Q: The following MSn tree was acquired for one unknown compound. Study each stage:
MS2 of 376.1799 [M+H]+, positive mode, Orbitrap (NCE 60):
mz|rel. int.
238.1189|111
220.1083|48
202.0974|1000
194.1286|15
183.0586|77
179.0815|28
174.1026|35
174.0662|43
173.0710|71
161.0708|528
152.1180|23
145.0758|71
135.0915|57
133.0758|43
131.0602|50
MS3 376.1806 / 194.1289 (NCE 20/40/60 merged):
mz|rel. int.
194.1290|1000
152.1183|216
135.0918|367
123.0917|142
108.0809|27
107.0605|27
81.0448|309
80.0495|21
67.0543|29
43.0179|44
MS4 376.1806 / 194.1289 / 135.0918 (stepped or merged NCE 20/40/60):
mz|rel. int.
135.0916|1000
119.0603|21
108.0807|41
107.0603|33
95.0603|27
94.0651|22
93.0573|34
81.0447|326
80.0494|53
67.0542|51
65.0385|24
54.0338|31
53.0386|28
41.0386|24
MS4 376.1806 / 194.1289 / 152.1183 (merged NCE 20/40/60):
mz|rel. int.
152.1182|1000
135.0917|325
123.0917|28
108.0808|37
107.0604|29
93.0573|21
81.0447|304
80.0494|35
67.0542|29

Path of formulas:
C18H26N5O2S+, minus C8H10N2OS gives C10H16N3O+, minus C2H5NO gives C8H11N2+
C18H26N5O2S+, minus C8H10N2OS gives C10H16N3O+, minus C2H2O gives C8H14N3+
Question: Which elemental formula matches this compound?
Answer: C18H25N5O2S
Question: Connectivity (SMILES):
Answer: CC(=O)NCC1CCn2ncc(C(=O)Nc3ncc(C(C)(C)C)s3)c2C1
